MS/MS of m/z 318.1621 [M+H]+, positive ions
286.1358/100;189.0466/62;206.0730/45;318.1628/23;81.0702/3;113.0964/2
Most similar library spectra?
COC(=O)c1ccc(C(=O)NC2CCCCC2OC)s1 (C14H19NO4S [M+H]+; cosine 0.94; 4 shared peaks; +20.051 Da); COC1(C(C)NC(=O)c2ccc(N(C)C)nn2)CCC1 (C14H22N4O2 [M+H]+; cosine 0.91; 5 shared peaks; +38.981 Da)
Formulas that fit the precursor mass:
C19H24ClNO (+0.6 ppm), C17H20FN3O2 (+2.7 ppm), C20H19N3O (+6.3 ppm), C22H20FN (-9.9 ppm); 31 CHNOPSFCl formulas within 10 ppm
Empirical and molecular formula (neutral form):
C17H20FN3O2
Structure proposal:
COC1CCCCC1NC(=O)c1ccn(-c2cccc(F)c2)n1
Instrument:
Bruker timsTOF Pro 2
Collision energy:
20 eV
CCS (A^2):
176.4
